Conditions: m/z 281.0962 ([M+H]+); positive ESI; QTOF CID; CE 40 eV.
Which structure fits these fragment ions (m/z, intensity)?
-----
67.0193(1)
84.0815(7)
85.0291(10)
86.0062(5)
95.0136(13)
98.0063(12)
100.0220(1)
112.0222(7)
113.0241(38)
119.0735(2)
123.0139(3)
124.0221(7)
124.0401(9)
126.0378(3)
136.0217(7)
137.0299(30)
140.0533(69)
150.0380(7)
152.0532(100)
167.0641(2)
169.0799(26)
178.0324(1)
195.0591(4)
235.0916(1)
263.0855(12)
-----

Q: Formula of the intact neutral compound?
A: C13H16N2O3S
Q: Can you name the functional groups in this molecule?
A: carboxylic acid; amide; piperidine; thiazole
Q: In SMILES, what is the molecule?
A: C1CC(c2nccs2)CN(C(=O)C2CC2C(=O)O)C1
Q: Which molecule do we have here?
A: 2-[3-(1,3-thiazol-2-yl)piperidine-1-carbonyl]cyclopropane-1-carboxylic acid
